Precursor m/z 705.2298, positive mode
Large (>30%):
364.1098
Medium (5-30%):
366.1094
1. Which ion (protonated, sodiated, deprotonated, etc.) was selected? [2M+Na]+
2. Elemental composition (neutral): C18H19N3O2S
3. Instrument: Bruker timsTOF Pro 2
4. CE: 40 eV
5. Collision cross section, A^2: 257.4
